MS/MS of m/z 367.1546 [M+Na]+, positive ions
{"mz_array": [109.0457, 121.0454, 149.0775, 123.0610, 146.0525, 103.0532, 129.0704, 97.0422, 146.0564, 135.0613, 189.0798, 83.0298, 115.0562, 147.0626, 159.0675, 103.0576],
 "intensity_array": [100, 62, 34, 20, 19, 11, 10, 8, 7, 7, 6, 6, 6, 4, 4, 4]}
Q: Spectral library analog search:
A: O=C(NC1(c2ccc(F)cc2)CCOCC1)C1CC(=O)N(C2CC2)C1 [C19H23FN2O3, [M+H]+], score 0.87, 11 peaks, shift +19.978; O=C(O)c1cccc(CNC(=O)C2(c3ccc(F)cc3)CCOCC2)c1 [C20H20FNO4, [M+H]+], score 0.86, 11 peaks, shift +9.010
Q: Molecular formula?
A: C18H21FN4O2
Q: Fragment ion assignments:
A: 149.0775 C10H10F+; 146.0525 C10H7F+; 123.0610 C8H8F+; 121.0454 C8H6F+; 109.0457 C7H6F+
Q: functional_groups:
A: lactam; benzene ring; aryl fluoride
Q: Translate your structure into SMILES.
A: C1COCCC1(c1ccc(F)cc1)n1cc(CN2CCCC2=O)nn1
Q: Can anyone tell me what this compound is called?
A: 1-({1-[4-(4-fluorophenyl)oxan-4-yl]-1H-1,2,3-triazol-4-yl}methyl)pyrrolidin-2-one
Q: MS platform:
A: Bruker timsTOF Pro 2
Q: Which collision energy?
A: 60 eV
Q: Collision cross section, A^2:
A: 191.7
